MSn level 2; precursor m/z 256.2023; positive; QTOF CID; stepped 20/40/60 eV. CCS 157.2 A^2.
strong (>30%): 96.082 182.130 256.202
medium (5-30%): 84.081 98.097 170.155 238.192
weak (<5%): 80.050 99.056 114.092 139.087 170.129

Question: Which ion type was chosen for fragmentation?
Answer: [M+H]+
Question: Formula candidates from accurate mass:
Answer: C13H25N3O2 (+1.4 ppm)
Question: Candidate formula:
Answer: C13H25N3O2
Question: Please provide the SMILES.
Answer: CC(C)(O)CCN1CCCC(N2CCNC2=O)C1
